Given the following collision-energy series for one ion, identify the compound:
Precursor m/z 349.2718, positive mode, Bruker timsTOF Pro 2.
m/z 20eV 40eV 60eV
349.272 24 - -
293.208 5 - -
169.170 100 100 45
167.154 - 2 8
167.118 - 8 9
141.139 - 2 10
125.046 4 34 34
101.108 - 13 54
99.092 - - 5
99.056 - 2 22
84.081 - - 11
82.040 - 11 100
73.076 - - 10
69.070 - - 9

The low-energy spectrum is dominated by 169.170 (C10H21N2+), the high-energy spectrum by 82.040 (C3H4N3+).
1. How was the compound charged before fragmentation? [M+H]+
2. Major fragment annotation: 169.170 C10H21N2+, 141.139 C8H17N2+, 125.046 C4H5N4O+, 101.108 C5H13N2+, 99.056 C4H7N2O+, 84.081 C5H10N+, 82.040 C3H4N3+
3. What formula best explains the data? C18H32N6O
4. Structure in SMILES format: C1(N2CCCN(C(=O)NCc3ncnn3C(C)(C)C)CC2)CCCC1
